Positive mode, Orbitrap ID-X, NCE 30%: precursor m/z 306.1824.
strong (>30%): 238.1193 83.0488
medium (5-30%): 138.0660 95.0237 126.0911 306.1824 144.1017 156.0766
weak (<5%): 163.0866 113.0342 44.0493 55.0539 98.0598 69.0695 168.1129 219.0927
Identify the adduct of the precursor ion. [M+H]+. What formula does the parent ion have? C16H24N3O3+. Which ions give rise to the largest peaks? 238.1193 C11H16N3O3+; 138.0660 C6H8N3O+; 83.0488 C5H7O+. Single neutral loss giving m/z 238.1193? C5H8. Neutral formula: C16H23N3O3. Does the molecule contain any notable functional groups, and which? amide; morpholine; pyrazole. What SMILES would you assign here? C1COCC2(CCOC2)N1C(=O)c1ccnn1C1CCCC1.
